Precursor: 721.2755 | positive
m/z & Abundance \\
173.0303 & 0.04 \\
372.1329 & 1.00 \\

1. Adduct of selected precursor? [2M+Na]+
2. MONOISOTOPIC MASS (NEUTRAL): 349.1426
3. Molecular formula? C20H19N3O3
4. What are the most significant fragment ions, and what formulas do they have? 372.1329 C20H19N3NaO3+
5. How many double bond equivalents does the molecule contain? 13
6. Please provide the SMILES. Cc1n[nH]c(=O)c(C(=O)NCc2ccccc2Oc2ccccc2)c1C
7. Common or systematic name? 5,6-dimethyl-3-oxo-N-[(2-phenoxyphenyl)methyl]-2,3-dihydropyridazine-4-carboxamide
8. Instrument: Bruker timsTOF Pro 2
9. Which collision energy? 60 eV
10. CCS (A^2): 260.4
